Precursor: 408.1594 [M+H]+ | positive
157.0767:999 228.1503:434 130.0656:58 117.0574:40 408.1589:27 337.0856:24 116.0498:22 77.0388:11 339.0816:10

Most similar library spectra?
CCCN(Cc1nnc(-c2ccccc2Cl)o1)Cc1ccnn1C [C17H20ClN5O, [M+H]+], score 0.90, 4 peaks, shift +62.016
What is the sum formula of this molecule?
C22H22ClN5O
Label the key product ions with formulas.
228.1503 C14H18N3+, 157.0767 C10H9N2+
Present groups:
tertiary amine, benzene ring, pyrazole, aryl chloride
Write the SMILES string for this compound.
c1(CN(CCC)Cc2ccn(-c3ccccc3)n2)nnc(-c2ccccc2Cl)o1
Instrument:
Bruker timsTOF Pro 2
CE:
stepped 20/40/60 eV
CCS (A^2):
199.1
